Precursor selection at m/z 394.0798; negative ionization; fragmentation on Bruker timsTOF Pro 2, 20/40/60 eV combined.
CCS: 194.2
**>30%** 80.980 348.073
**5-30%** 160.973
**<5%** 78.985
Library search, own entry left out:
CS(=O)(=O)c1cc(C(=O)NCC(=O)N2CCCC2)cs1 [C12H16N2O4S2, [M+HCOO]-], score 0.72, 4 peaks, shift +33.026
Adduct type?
[M+HCOO]-
Which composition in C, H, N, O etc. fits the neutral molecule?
C17H19NO3S2
Main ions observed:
348.073 C17H18NO3S2-, 160.973 C5H5O2S2-, 80.980 C4HS-
SMILES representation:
CS(=O)(=O)c1cc(C(=O)NCCC2CCc3ccccc32)cs1
